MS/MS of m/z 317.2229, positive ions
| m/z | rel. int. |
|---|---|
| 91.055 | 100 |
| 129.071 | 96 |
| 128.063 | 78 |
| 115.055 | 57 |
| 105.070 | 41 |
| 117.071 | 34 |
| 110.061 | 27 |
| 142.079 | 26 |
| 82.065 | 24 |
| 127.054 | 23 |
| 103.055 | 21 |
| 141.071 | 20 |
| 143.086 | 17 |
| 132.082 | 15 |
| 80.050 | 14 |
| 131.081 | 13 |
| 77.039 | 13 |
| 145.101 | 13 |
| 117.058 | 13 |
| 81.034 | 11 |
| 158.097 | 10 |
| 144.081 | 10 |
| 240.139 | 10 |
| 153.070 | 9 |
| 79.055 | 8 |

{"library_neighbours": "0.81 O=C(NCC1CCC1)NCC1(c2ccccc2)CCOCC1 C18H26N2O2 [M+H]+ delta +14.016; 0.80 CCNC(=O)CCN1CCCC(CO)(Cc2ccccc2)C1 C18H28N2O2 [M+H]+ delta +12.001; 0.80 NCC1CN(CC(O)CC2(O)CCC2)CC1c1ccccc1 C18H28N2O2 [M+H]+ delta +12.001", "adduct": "[M+H]+", "neutral_mass": "316.2151", "formula": "C19H28N2O2", "groups": "amide; primary amine; benzene ring; piperidine", "smiles": "CCOC(C(=O)N1CCC(CN)(c2ccccc2)CC1)C1CC1", "instrument": "Bruker timsTOF Pro 2", "collision_energy": "60 eV", "ccs": "177.8"}
